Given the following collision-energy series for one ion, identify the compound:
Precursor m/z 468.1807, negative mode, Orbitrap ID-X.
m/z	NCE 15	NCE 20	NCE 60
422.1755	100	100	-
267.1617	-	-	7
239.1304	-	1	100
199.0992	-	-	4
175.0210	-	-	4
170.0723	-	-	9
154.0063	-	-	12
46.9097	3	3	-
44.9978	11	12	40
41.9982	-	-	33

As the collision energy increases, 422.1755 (C23H25ClN5O-) gives way to 239.1304 (C14H15N4-) as the dominant ion.
- How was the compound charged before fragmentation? [M+HCOO]-
- Major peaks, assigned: 422.1755 C23H25ClN5O-, 239.1304 C14H15N4-, 154.0063 C7H5ClNO-, 41.9982 CNO-
- Candidate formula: C23H26ClN5O
- Name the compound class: Piperidines
- Which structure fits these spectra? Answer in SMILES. O=C(c1ccccc1Cl)N1CCC2(CC1)Nc1cccnc1N=C2NC1CCCC1
- Library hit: 1-(2-CHLOROBENZOYL)-N-CYCLOPENTYL-1'H-SPIRO[PIPERIDINE-4,2'-PYRIDO[2,3-B]PYRAZIN]-3'-AMINE
